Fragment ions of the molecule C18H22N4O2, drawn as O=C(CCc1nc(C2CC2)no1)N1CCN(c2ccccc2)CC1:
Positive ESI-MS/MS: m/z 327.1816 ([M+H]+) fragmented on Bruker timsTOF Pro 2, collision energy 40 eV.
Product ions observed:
```
(83.060 | 279) <C4H7N2+>
(120.081 | 783) <C8H10N+>
(124.076 | 227) <C7H10NO+>
(126.055 | 255)
(132.082 | 134) <C9H10N+>
(146.097 | 129) <C10H12N+>
(160.100 | 150) <C10H12N2+>
(161.108 | 415) <C10H13N2+>
(163.123 | 999) <C10H15N2+>
(174.092 | 260) <C11H12NO+>
(217.134 | 146) <C13H17N2O+>
```
CCS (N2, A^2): 177.5
